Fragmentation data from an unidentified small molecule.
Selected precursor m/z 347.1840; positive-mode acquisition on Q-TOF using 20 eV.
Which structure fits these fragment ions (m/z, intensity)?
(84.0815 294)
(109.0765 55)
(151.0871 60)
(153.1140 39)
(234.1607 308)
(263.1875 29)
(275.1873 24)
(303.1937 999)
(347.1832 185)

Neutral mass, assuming [M+H]+: 347.1840 - 1.0073 = 346.1767 Da.
Q: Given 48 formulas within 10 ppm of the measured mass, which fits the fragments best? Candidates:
C13H23FN6O4 +0.7 ppm, 100%
C14H27N4O4P -0.8 ppm, 100%
C16H22N6O3 +4.0 ppm, 100%
C16H30N2O2S2 +5.4 ppm, 100%
C15H26N2O7 +7.9 ppm, 100%
No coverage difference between C16H22N6O3 and C15H26N2O7 was observed; formula = C16H22N6O3 (+4.0 ppm, RDBE 9).
Diagnostic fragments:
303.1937 C15H23N6O+, loss of carbon dioxide (CO2)
234.1607 C13H20N3O+, loss of C3H3N3O2
153.1140 C7H13N4+, loss of C9H10N2O3
151.0871 C8H11N2O+, loss of C8H12N4O2
109.0765 C6H9N2+, loss of C10H14N4O3
84.0815 C5H10N+, loss of C11H13N5O3; tetrahydropyridinium (piperidine type)
Observed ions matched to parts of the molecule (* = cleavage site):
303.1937 *c1cn(C2CCCN(C(=O)CCc3cn(C)nc3C)C2)nn1
234.1607 *C1CCCN(C(=O)CCc2cn(C)nc2C)C1
153.1140 *c1cn(C2CCCN(*)C2)nn1
151.0871 *C(=O)CCc1cn(C)nc1C
Pretty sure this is 1-{1-[3-(1,3-dimethyl-1H-pyrazol-4-yl)propanoyl]piperidin-3-yl}-1H-1,2,3-triazole-4-carboxylic acid, C16H22N6O3, SMILES Cc1nn(C)cc1CCC(=O)N1CCCC(n2cc(C(=O)O)nn2)C1.
The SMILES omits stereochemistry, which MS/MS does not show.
